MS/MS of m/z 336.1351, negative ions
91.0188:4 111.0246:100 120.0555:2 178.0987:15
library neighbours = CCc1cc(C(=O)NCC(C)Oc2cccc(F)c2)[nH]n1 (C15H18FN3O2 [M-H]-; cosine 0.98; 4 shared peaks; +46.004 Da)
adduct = [M+HCOO]-
formula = C15H18FN3O2
fragments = 178.0987 C9H12N3O-; 111.0246 C6H4FO-; 91.0188 C6H3O-
rdbe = 8
smiles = CCc1cc(C(=O)NC(C)COc2ccc(F)cc2)[nH]n1
instrument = Bruker timsTOF Pro 2
collision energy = 40 eV
ccs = 272.2
